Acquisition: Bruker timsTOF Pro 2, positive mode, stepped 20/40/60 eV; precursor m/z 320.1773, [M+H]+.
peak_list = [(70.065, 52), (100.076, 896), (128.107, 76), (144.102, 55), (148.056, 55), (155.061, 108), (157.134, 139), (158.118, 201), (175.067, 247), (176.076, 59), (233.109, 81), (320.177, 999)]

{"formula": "C17H22FN3O2", "smiles": "C1COCCN1CC(C)(O)CNc1ccnc2c(F)cccc12"}
